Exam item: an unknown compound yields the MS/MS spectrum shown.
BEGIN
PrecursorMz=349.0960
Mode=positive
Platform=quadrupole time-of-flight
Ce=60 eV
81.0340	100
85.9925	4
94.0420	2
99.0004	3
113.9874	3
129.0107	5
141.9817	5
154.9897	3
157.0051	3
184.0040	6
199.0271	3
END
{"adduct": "[M+H]+", "formula": "C17H17ClN2O4", "groups": "methoxy, benzene ring, furan, aryl chloride", "smiles": "CCOc1c(Cl)cc(-c2noc(CCc3ccco3)n2)cc1OC"}
